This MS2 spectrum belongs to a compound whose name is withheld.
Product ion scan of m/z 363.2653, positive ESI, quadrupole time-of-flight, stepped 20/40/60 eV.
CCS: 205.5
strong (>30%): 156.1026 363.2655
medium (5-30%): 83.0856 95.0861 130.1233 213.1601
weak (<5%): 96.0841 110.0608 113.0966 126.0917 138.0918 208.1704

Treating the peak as [M+H]+ leaves a neutral of 363.2653 - 1.0073 = 362.2580 Da.
Formula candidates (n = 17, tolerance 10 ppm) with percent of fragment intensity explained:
C18H35FN2O4 -0.2 ppm, 88%
C21H34N2O3 +3.0 ppm, 97%
C15H35N6O2P +5.8 ppm, 97%
C18H38N2O3S -6.3 ppm, 88%
C14H31FN8O2 +7.2 ppm, 97%
Result: C21H34N2O3 (+3.0 ppm, RDBE 6). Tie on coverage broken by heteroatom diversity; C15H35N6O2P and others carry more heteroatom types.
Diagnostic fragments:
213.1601 C11H21N2O2+, loss of C10H14O
156.1026 C8H14NO2+, loss of C13H21NO
130.1233 C7H16NO+, loss of C14H19NO2
95.0861 C7H11+, loss of C14H24N2O3
83.0856 C6H11+, loss of C15H24N2O3
Fragment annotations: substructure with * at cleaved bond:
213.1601 *CC(C)NC(=O)N1CC(C)C(C)(CO)C1
156.1026 *C(=O)N1CC(C)C(C)(CO)C1
130.1233 *N1CC(C)C(C)(CO)C1
Output: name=N-[1-(4-tert-butylphenoxy)propan-2-yl]-3-(hydroxymethyl)-3,4-dimethylpyrrolidine-1-carboxamide; formula=C21H34N2O3; smiles=CC(COc1ccc(C(C)(C)C)cc1)NC(=O)N1CC(C)C(C)(CO)C1
